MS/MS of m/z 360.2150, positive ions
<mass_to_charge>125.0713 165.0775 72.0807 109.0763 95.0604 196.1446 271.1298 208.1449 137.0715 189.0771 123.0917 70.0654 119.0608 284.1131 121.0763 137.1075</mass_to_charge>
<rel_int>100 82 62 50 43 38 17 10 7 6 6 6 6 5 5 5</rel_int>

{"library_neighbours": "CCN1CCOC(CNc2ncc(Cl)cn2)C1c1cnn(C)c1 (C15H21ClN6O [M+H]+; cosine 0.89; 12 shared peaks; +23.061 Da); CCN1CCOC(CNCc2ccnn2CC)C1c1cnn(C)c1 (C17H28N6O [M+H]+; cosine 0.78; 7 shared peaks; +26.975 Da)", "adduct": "[M+H]+", "formula": "C17H25N7O2", "fragments": "165.0775 C7H9N4O+; 125.0713 C6H9N2O+; 109.0763 C6H9N2+; 95.0604 C5H7N2+; 72.0807 C4H10N+", "smiles": "CCN1CCOC(CNc2ccc(C(=O)NC)nn2)C1c1cnn(C)c1", "instrument": "Bruker timsTOF Pro 2", "collision_energy": "40 eV", "ccs": "188.5"}
